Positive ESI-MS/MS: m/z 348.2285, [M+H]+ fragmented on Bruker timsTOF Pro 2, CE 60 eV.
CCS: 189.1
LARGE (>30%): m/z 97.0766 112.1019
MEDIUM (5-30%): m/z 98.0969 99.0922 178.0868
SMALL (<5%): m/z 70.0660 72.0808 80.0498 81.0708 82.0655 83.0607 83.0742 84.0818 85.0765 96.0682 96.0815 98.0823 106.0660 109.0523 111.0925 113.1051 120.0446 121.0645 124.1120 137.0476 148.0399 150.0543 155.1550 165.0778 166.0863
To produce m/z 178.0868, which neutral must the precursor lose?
C9H18N2O
Top-ranked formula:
C19H29N3O3
What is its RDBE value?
7
Name:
N-(3,4-dihydro-2H-1,5-benzodioxepin-7-yl)-2-[(3S)-4-methyl-3-(propan-2-yl)piperazin-1-yl]acetamide
Structure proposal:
c12ccc(NC(=O)CN3CCN(C)C(C(C)C)C3)cc1OCCCO2
